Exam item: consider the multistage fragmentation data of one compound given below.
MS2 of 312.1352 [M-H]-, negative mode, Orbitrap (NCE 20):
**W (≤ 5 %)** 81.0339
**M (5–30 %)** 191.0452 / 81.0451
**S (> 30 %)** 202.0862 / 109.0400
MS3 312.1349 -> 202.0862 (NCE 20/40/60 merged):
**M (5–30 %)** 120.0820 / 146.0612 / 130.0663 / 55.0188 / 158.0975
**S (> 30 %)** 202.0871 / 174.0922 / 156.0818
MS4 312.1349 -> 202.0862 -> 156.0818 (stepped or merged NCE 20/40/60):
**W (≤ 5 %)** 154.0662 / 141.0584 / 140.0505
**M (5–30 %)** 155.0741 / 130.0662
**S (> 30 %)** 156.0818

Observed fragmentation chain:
C17H18N3O3- -(C5H6N2O)-> C12H12NO2- -(CH2O2)-> C11H10N-
- Deduce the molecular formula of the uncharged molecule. C17H19N3O3
- Canonical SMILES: Cc1ccc(NC(=O)CCC(=O)NN=Cc2ccco2)c(C)c1
